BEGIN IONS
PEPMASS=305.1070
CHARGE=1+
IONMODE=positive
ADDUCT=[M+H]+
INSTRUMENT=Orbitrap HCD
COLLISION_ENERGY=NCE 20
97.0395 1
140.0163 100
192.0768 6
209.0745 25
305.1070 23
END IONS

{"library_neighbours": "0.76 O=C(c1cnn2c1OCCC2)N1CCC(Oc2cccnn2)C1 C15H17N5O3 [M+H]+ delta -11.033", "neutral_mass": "304.0994", "formula": "C14H16N4O2S", "fragments": "209.0745 C10H13N2OS+, 192.0768 C9H10N3O2+, 140.0163 C6H6NOS+", "groups": "amide, pyrrolidine, thiazole", "smiles": "Cc1nc(C)c(C(=O)N2CCC(Oc3cnccn3)C2)s1"}
